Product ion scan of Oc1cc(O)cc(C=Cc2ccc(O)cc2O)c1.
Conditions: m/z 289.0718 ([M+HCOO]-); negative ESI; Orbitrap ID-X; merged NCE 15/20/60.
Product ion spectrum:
   peak_mz          I annotation
    44.998          8
   175.076          8
   243.065        100  C14H11O4-
